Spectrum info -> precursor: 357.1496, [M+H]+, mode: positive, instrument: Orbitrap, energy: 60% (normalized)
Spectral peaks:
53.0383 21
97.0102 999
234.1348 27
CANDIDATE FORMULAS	C15H29ClO5S (-0.3 ppm), C17H20N6OS (+1.1 ppm), C14H21FN6O2S (-2.1 ppm), C15H22FN4O3P (+2.7 ppm); 39 CHNOPSFCl formulas within 5 ppm
FORMULA	C17H20N6OS
PRECURSOR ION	C17H21N6OS+
FRAGMENTS	97.0102 C5H5S+
GROUPS	amide; piperidine; thiophene; pyrazole; pyrimidine
SMILES	Cn1ncc2c(N3CCCCC3)nc(C(=O)NCc3cccs3)nc21
